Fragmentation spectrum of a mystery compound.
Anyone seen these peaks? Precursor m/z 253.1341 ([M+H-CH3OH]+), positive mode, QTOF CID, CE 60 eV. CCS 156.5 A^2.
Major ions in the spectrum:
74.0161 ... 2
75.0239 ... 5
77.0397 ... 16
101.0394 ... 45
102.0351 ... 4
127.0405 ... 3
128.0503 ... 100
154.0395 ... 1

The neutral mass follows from [M+H-CH3OH]+ as 253.1341 + 31.0189 = 284.1530 Da.
10 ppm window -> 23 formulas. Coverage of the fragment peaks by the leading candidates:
C17H20N2O2 +2.0 ppm, 98%
C7H18F2N8O2 +3.4 ppm, 86%
C10H17FN8O +7.4 ppm, 98%
Candidate C17H20N2O2 preferred (+2.0 ppm, RDBE 9); candidates such as C10H17FN8O achieve the same coverage only with more heteroatom kinds.
Fragment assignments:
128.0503 C9H6N+, loss of C7H11NO
77.0397 C6H5+, loss of C10H12N2O; phenyl
Interpreted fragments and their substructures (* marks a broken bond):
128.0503 *c1nccc2ccccc12
Final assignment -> N-[1-(1-methoxycyclobutyl)ethyl]isoquinoline-1-carboxamide, C17H20N2O2, COC1(C(C)NC(=O)c2nccc3ccccc23)CCC1
